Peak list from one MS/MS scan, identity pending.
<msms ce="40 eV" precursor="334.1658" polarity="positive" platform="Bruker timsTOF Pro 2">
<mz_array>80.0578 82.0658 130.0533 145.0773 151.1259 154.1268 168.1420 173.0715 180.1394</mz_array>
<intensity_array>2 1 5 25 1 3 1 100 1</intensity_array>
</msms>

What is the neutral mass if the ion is [M+H]+? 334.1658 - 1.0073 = 333.1585 Da.
33 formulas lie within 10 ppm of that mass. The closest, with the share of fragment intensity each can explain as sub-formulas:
C19H19N5O -1.3 ppm, 95%
C16H20FN5O2 -4.7 ppm, 96%
C17H24N3O2P -6.3 ppm, 96%
Candidates C19H19N5O and C16H20FN5O2 explain the spectrum equally; C19H19N5O is correct (-1.3 ppm, RDBE 13).
Interpreting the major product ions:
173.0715 C10H9N2O+, loss of C9H11N3
145.0773 C9H9N2+, loss of C10H11N3O
130.0533 C8H6N2+, loss of C11H14N3O
Bond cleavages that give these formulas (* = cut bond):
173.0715 *C(=O)c1ccc2c(c1)nc(C)n2C
130.0533 *c1nc2ccccc2n1C
Verdict: Cc1nc2cc(C(=O)NCc3nc4ccccc4n3C)ccc2n1C (formula C19H19N5O).
